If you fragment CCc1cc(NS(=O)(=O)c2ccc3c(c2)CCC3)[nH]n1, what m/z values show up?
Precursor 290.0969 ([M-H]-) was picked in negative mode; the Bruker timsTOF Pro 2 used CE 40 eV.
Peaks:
63.9628:12 "O2S-"
117.0714:38 "C9H9-"
133.0660:10
181.0333:100 "C9H9O2S-"
290.0963:3 "C14H16N3O2S-"
